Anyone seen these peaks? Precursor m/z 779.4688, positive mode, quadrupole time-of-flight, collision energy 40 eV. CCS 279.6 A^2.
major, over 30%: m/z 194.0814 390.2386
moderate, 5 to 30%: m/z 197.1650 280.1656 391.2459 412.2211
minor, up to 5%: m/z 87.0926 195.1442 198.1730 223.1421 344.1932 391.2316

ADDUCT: [2M+H]+
FORMULA: C21H31N3O4
GROUPS: ester; amide; piperazine
SMILES: CCOC(=O)c1c(C)[nH]c(C(=O)N2CCN(C(=O)CC3CCCC3)CC2)c1C
NAME: ethyl 5-[4-(2-cyclopentylacetyl)piperazine-1-carbonyl]-2,4-dimethyl-1H-pyrrole-3-carboxylate
